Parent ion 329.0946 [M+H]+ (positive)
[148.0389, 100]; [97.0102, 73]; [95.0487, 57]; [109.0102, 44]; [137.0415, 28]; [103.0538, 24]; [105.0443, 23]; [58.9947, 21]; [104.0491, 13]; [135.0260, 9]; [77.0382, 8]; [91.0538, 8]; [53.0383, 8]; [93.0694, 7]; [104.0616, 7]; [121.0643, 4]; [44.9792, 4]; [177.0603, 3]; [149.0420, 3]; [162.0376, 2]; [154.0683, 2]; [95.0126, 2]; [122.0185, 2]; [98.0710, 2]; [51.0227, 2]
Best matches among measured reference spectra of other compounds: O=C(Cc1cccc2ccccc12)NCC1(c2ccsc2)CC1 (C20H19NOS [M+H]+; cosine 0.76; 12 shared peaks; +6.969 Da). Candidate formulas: C9H20N4O5S2 (-0.6 ppm), C17H16N2O3S (-2.6 ppm), C10H21N2O6PS (+4.7 ppm); 44 CHNOPSFCl formulas within 5 ppm. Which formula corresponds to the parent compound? C17H16N2O3S. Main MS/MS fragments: 148.0389 C8H6NO2+; 137.0415 C8H9S+; 109.0102 C6H5S+; 97.0102 C5H5S+; 95.0487 C6H7O+. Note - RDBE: 11. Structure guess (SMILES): O=C(Cn1c(=O)oc2ccccc21)NCC1(c2ccsc2)CC1. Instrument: Orbitrap ID-X. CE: NCE 60.
